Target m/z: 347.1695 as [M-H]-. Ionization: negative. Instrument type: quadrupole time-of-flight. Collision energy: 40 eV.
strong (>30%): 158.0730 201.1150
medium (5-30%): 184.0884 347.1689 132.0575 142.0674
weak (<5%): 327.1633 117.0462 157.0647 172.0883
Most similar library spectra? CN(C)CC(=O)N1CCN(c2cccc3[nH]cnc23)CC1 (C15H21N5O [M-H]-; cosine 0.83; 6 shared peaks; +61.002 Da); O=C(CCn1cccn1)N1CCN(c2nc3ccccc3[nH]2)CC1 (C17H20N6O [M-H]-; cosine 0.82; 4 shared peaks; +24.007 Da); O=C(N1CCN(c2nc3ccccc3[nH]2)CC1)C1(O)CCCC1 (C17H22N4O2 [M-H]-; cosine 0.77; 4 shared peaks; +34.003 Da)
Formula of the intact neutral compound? C18H22F2N4O
Which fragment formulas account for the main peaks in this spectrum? 201.1150 C11H13N4-, 184.0884 C11H10N3-, 142.0674 C7H9FNO-
Functional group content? amide, benzene ring, piperazine, imidazole
Inferred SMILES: O=C(C1CCC(F)(F)CC1)N1CCN(c2nc3ccccc3[nH]2)CC1
